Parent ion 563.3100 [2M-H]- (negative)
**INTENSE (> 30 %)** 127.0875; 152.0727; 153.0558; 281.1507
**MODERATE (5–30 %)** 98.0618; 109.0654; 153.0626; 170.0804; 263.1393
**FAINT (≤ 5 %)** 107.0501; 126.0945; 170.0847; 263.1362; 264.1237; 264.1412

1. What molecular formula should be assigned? C14H22N2O4
2. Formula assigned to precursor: C28H43N4O8-
3. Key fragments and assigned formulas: 281.1507 C14H21N2O4-; 153.0558 C8H9O3-; 152.0727 C8H10NO2-; 127.0875 C6H11N2O-; 109.0654 C7H9O-
4. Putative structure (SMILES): NC(=O)C1CCCN(C(=O)C2CCCC(C(=O)O)C2)C1
5. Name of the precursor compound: 3-(3-carbamoylpiperidine-1-carbonyl)cyclohexane-1-carboxylic acid
6. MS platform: Bruker timsTOF Pro 2
7. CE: 60 eV
8. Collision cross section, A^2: 234.3
